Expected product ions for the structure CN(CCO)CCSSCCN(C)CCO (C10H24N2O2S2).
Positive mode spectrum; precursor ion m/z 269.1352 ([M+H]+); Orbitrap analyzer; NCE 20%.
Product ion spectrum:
#Mass,height [%],Annotation
88.0757,6,C4H10NO+
102.0913,10,C5H12NO+
134.0633,100,C5H12NOS+
194.0668,27,C7H16NOS2+
269.1352,14,C10H25N2O2S2+
